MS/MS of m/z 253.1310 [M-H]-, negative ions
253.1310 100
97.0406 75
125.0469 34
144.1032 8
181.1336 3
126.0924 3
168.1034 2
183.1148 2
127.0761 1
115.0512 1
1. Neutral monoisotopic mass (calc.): 254.1379
2. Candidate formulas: C11H18N4O3 (+1.5 ppm), C8H19FN4O4 (-3.0 ppm), C10H23ClN2O3 (-5.7 ppm), C9H15FN8 (-8.2 ppm), C11H18F4N2 (-9.2 ppm); 10 CHNOPSFCl formulas within 10 ppm
3. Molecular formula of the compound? C11H18N4O3
4. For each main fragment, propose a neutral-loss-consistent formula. 144.1032 C7H14NO2-, 125.0469 C4H5N4O-
5. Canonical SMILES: Cn1cc(C(=O)NC(CC)(CC)CC(=O)O)nn1
6. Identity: 3-ethyl-3-[(1-methyl-1H-1,2,3-triazol-4-yl)formamido]pentanoic acid
7. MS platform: Bruker timsTOF Pro 2
8. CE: 20 eV
9. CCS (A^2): 162.3
